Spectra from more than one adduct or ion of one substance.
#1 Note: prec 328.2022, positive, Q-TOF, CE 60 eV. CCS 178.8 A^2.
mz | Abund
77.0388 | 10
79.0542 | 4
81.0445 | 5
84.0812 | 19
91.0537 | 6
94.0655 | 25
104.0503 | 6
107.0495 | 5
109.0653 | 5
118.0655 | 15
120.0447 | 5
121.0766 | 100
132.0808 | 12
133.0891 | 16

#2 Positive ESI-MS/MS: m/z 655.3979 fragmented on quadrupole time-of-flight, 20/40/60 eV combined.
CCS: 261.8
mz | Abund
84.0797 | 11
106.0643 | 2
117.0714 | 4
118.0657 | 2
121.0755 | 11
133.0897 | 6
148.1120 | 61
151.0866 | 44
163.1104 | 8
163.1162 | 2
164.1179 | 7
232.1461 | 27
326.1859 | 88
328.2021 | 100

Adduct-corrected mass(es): 327.1949 from 328.2022 as [M+H]+; 327.1953 from 655.3979 as [2M+H]+.
Which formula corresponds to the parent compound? C19H25N3O2. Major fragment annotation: from the [2M+H]+ precursor, 328.2021 C19H26N3O2+, 326.1859 C19H24N3O2+, 232.1461 C13H18N3O+, 151.0866 C8H11N2O+, 148.1120 C10H14N+. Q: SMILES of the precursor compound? CCc1ccc(C2CCCCN2C(=O)C2CCCc3[nH]ncc32)o1. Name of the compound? 4-[2-(5-ethylfuran-2-yl)piperidine-1-carbonyl]-4,5,6,7-tetrahydro-1H-indazole.
